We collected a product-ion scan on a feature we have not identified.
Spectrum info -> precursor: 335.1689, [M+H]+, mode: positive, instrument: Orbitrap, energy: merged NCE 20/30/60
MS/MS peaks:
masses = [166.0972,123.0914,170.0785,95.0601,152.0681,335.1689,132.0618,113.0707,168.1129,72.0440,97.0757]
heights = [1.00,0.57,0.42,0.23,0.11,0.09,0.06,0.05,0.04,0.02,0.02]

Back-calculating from [M+H]+, 335.1689 - 1.0073 yields a neutral mass of 334.1616 Da.
Mass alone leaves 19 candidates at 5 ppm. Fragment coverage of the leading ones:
C14H21F3N4O2 -0.1 ppm, 100%
C12H18N10O2 +0.6 ppm, 98%
C12H26N6OS2 +2.0 ppm, 98%
While C14H21F3N4O2 and C12H18N10O2 explain an equal share of the peaks, the assignment goes to C14H21F3N4O2 (-0.1 ppm, RDBE 5).
Fragments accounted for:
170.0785 C6H11F3NO+, loss of C8H11N3O
166.0972 C8H12N3O+, loss of C6H10F3NO
152.0681 C6H9F3N+, loss of C8H13N3O2
123.0914 C7H11N2+, loss of C7H11F3N2O2
95.0601 C5H7N2+, loss of C9H15F3N2O2
Observed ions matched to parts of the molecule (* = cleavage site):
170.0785 *N1CCC(O)(C(F)(F)F)CC1
166.0972 *C(=O)NC(C)Cc1cc(C)[nH]n1
152.0681 *N1CCC(*)(C(F)(F)F)CC1
123.0914 *C(C)Cc1cc(C)[nH]n1
Record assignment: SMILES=Cc1cc(CC(C)NC(=O)N2CCC(O)(C(F)(F)F)CC2)n[nH]1; formula=C14H21F3N4O2
